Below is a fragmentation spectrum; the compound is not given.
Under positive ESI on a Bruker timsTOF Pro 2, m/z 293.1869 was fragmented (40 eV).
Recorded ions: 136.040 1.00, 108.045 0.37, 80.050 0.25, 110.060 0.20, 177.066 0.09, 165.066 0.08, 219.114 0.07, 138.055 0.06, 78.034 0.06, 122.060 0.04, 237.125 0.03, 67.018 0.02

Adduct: [M+H]+
Formula: C16H24N2O3
Groups: amide, pyridine, piperidine
Smiles: c1(C(=O)N2CCC(OCC(C)C)CC2)ccn(C)c(=O)c1
